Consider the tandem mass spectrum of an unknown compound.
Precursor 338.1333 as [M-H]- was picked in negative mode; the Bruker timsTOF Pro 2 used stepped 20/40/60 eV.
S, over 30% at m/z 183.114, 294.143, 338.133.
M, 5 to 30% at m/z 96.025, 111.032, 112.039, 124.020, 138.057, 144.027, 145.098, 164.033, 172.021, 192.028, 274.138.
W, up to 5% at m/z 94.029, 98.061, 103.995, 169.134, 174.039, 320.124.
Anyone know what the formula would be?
C13H20F3N3O4
Identify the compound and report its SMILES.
CN(C)CCN(CC(=O)O)C(=O)C1CC(=O)N(CC(F)(F)F)C1
